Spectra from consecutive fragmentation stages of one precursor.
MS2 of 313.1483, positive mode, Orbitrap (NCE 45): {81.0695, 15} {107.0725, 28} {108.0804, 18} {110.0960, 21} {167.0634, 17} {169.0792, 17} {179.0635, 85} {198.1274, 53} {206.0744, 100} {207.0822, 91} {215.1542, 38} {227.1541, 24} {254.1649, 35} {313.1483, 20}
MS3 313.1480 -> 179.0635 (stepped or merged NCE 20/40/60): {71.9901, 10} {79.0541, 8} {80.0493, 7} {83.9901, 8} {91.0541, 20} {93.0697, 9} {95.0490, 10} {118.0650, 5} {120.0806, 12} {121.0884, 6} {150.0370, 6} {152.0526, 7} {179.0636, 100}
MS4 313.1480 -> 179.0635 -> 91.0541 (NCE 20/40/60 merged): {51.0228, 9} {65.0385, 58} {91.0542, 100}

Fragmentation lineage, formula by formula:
C17H21N4S+ -(C8H10N2)-> C9H11N2S+ -(C2H4N2S)-> C7H7+
adduct: [M+H]+
formula: C17H20N4S
smiles: Cc1cccc(NC2=NC(=S)N(CC#N)C23CCCCC3)c1
